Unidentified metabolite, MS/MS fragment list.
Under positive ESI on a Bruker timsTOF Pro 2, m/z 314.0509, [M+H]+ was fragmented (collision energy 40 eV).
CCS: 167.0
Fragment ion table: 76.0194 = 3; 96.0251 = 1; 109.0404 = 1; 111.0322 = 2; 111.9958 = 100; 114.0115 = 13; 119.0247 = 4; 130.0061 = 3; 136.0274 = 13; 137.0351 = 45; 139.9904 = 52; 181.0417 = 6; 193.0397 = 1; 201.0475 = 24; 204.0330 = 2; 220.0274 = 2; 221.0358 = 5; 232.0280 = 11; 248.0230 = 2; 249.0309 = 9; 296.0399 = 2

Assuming [M+H]+, what neutral mass results? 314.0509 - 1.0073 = 313.0436 Da.
Accurate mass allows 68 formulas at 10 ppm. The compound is C13H10ClF2N3O2 (+2.1 ppm, 9 rings plus double bonds).
Sub-formulas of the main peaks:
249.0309 C11H8ClN3O2+, loss of C2H3F2
137.0351 C6H5N2O2+, loss of C7H6ClF2N
Hence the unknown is O=C(Nc1cccnc1OCC(F)F)c1ccc(Cl)cn1, corresponding to C13H10ClF2N3O2.
